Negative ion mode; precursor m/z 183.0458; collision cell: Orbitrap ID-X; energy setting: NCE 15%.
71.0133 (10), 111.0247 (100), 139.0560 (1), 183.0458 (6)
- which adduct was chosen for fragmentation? [M-H]-
- What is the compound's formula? C9H9FO3
- What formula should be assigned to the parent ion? C9H8FO3-
- Major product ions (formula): 111.0247 C6H4FO-; 71.0133 C3H3O2-
- List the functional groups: carboxylic acid; benzene ring; aryl fluoride
- Propose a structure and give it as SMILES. CC(Oc1cccc(F)c1)C(=O)O
- What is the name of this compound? 2-(3-fluorophenoxy)propanoic acid
